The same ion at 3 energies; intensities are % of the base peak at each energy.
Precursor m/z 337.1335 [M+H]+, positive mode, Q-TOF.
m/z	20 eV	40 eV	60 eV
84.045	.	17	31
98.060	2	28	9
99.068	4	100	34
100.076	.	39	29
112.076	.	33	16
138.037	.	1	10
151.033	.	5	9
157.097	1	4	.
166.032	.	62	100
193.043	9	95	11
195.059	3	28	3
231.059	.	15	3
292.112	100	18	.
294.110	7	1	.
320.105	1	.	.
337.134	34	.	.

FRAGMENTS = 292.112 C14H18N3O2S+; 231.059 C12H11N2OS+; 195.059 C9H11N2OS+; 193.043 C9H9N2OS+; 112.076 C6H10NO+; 100.076 C5H10NO+; 98.060 C5H8NO+; 84.045 C4H6NO+
FORMULA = C15H20N4O3S
SMILES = Cc1sc2nc(CN3CCOC(C)C3C(N)=O)[nH]c(=O)c2c1C
